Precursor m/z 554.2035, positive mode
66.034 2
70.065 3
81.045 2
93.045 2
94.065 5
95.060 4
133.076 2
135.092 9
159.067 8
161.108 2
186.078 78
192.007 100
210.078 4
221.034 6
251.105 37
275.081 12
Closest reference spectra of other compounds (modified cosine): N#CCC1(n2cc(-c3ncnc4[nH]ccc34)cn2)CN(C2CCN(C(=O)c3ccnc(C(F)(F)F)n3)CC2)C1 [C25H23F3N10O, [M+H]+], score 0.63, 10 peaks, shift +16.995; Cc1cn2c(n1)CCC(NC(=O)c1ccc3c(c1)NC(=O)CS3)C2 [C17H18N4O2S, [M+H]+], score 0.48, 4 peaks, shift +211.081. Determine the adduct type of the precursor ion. [M+H]+. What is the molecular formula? C26H23F4N9O. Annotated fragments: 275.081 C12H11F4N2O+; 221.034 C8H5F4N2O+; 210.078 C11H8N5+; 192.007 C7H2F4NO+; 186.078 C9H8N5+; 159.067 C8H7N4+; 135.092 C8H11N2+; 94.065 C6H8N+. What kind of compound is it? Pyridines and derivatives / Pyridinecarboxylic acids and derivatives. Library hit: Itacitinib. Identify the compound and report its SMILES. C1CN(C(=O)c2ccnc(C(F)(F)F)c2F)CCC1N1CC(CC#N)(n2cc(-c3ncnc4[nH]ccc34)cn2)C1. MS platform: Orbitrap ID-X. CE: 60% (normalized).
